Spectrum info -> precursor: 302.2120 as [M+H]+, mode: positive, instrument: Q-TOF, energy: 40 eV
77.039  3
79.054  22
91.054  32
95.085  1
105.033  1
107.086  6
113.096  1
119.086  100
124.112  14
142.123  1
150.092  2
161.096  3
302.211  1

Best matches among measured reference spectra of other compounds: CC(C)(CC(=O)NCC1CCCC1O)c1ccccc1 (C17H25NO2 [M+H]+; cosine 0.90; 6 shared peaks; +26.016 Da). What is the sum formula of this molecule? C19H27NO2. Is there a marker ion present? 77.039 = phenyl. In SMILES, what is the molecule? CC(C)(CC(=O)N1CCC(O)C12CCCC2)c1ccccc1. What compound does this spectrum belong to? 1-{4-hydroxy-1-azaspiro[4.4]nonan-1-yl}-3-methyl-3-phenylbutan-1-one.
